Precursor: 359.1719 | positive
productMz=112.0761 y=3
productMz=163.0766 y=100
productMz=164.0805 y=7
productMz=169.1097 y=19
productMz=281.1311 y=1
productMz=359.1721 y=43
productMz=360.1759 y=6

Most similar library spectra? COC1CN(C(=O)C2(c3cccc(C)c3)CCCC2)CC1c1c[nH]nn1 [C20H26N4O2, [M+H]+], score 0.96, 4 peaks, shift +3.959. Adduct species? [M+H]+. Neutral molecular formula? C18H22N4O4. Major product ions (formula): 169.1097 C7H13N4O+; 163.0766 C10H11O2+; 112.0761 C6H10NO+. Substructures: amide, methoxy, benzene ring, pyrrolidine. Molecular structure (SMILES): COC1CN(C(=O)C(C)(C)c2ccc3c(c2)OCO3)CC1c1c[nH]nn1. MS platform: Bruker timsTOF Pro 2. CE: 20 eV. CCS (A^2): 182.0.
